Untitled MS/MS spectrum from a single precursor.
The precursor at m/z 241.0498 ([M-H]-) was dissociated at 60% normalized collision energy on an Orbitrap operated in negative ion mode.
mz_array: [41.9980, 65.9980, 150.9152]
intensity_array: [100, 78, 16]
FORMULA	C9H11ClN4O2
SMILES	N=C1CCCN1Cc1nc(O)nc(O)c1Cl
NAME	Tipiracil
